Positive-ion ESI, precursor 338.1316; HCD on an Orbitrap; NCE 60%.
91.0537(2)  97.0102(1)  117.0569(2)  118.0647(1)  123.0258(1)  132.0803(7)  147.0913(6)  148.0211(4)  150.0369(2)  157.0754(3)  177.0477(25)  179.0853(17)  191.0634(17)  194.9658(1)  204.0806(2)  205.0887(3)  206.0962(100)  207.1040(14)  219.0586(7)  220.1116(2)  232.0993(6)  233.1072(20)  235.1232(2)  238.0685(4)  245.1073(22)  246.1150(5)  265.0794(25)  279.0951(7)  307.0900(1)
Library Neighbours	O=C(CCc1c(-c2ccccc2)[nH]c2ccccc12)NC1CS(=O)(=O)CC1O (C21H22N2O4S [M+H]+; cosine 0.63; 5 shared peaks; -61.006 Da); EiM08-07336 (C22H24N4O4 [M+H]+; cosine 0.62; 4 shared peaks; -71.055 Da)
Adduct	[M+H]+
Formula	C19H19N3OS
Smiles	O=C(CSc1ncc(-c2ccccc2)n1-c1ccccc1C)NC
